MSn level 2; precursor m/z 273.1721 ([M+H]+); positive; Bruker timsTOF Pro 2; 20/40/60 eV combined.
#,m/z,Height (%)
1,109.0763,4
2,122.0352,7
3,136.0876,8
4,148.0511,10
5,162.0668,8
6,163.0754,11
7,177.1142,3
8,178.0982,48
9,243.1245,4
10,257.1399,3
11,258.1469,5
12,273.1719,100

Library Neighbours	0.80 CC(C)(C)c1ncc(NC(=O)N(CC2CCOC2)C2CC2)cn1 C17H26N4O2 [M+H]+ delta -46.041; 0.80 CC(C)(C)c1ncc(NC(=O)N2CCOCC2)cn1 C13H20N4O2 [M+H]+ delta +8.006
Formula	C15H20N4O
Fragments	258.1469 C14H18N4O+, 243.1245 C13H15N4O+, 178.0982 C9H12N3O+, 163.0754 C8H9N3O+, 162.0668 C8H8N3O+, 136.0876 C7H10N3+, 122.0352 C5H4N3O+, 109.0763 C6H9N2+
Smiles	CC(C)(C)c1ncc(NC(=O)C2(C#N)CCCC2)cn1
